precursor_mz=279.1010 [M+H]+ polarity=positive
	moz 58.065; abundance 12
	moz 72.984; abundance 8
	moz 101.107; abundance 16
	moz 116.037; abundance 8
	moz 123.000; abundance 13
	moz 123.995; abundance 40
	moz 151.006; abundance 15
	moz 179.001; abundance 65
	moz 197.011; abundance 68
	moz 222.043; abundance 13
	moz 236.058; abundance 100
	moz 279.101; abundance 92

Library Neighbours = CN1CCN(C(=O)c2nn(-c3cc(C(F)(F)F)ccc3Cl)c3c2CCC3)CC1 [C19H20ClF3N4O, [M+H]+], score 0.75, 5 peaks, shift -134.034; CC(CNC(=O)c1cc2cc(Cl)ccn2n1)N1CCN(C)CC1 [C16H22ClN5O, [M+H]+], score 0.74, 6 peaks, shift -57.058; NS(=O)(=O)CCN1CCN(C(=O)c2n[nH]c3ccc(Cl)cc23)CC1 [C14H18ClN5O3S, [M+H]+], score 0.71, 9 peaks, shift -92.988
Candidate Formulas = C13H15ClN4O (+1.0 ppm), C10H16ClFN4O2 (-3.1 ppm), C11H14N6OS (-4.5 ppm); 17 CHNOPSFCl formulas within 5 ppm
Formula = C13H15ClN4O
Groups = amide, tertiary amine, benzene ring, piperazine, pyrazole, aryl chloride
Smiles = CN1CCN(C(=O)c2n[nH]c3ccc(Cl)cc23)CC1
Name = 5-chloro-3-(4-methylpiperazine-1-carbonyl)-1H-indazole
Instrument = Orbitrap ID-X, MSn scans merged into one pseudo-MS2
Collision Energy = NCE 20/30/40/60 merged
